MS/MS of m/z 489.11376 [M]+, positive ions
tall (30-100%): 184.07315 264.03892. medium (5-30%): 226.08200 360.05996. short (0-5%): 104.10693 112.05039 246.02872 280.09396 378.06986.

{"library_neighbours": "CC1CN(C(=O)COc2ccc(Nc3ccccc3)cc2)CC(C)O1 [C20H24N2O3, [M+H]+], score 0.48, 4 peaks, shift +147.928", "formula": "C14H27N4O11P2+", "groups": "alcohol, quaternary ammonium, phosphate, pyrimidine", "name": "CDP-choline", "smiles": "Nc1ccn(C2OC(COP(=O)(O)OP(=O)(O)OCC[N+](C)(C)C)C(O)C2O)c(=O)n1", "instrument": "Orbitrap ID-X", "collision_energy": "NCE 30"}
